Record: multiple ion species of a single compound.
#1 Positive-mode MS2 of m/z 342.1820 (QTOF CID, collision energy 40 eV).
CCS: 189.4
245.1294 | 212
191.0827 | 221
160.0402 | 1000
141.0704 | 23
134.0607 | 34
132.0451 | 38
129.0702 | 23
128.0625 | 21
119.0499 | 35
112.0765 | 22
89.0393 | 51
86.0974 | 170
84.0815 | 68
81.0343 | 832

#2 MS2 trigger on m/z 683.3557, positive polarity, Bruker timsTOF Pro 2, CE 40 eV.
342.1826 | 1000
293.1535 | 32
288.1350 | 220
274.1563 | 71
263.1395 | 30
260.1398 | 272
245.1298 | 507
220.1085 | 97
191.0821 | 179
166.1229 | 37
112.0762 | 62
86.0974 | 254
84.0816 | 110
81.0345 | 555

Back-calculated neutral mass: 341.1747 from 342.1820 as [M+H]+, 341.1742 from 683.3557 as [2M+H]+.
Q: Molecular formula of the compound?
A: C19H23N3O3
Q: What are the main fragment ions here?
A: from the [M+H]+ precursor, 245.1294 C14H17N2O2+; 191.0827 C10H11N2O2+; 160.0402 C9H6NO2+; 86.0974 C5H12N+; 81.0343 C5H5O+
Q: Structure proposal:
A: CN(C(=O)NCc1cccc(C(=O)NCc2ccco2)c1)C1CCC1
